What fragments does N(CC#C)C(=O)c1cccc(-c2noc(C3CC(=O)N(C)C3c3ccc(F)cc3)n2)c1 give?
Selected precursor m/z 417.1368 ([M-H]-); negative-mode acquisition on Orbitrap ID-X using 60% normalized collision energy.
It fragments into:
41.9981:100 CNO-;122.0116:66 C5H2N2O2-
260.0835:63;196.0510:51 C11H6N3O-
116.0376:39 C7H4N2-;198.0666:29 C11H8N3O-
278.0857:25 C17H11FN2O-;65.9980:23 C3NO-
169.0402:15 C10H5N2O-;224.0588:13 C13H8N2O2-
141.0453:13 C9H5N2-;92.0500:13 C6H6N-
183.0430:13 C10H5N3O-;41.0141:11 CHN2-
142.0405:11 C8H4N3-;277.0778:11 C17H10FN2O-
115.0299:11 C7H3N2-;133.0452:10 C9H6F-
128.0501:10 C9H6N-;310.0750:10
